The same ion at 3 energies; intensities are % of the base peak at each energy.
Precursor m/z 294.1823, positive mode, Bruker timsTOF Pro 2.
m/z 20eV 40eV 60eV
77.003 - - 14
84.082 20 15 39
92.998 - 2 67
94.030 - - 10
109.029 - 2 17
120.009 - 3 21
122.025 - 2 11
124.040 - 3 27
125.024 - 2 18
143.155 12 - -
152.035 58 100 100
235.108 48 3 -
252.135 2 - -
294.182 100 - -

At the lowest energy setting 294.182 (C15H24N3O3+) is the base peak; at the highest, 152.035 (C7H6NO3+) is.
Q: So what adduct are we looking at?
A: [M+H]+
Q: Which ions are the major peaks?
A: 235.108 C12H15N2O3+; 152.035 C7H6NO3+; 143.155 C8H19N2+; 124.040 C6H6NO2+; 122.025 C6H4NO2+; 120.009 C6H2NO2+; 109.029 C6H5O2+; 94.030 C5H4NO+
Q: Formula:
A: C15H23N3O3
Q: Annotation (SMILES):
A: COc1cc(=O)[nH]cc1C(=O)N1CCCC(NC(C)C)C1
